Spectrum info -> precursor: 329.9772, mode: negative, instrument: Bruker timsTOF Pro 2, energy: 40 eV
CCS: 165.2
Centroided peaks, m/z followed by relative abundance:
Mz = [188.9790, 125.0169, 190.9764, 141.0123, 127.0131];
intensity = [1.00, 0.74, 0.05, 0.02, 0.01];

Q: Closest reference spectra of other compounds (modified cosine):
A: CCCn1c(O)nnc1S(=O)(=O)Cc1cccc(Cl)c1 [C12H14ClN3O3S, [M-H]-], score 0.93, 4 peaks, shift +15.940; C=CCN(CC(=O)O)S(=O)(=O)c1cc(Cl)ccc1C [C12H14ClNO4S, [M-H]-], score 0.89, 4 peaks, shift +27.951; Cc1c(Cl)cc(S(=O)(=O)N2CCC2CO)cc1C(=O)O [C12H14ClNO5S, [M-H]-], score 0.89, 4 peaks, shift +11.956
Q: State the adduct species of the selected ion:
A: [M-H]-
Q: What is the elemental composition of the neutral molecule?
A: C13H11Cl2NO3S
Q: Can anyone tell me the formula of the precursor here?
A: C13H10Cl2NO3S-
Q: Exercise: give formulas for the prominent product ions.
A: 188.9790 C7H6ClO2S-; 125.0169 C7H6Cl-
Q: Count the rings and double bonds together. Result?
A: 8
Q: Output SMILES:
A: Cc1c(Cl)cccc1S(=O)(=O)Nc1cc(Cl)ccc1O
